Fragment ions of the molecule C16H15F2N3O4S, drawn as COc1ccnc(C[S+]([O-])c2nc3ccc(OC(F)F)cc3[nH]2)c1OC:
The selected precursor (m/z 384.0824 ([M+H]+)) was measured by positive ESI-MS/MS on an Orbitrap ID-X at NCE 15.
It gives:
138.055	18
153.079	47
168.066	3
170.081	2
200.038	100
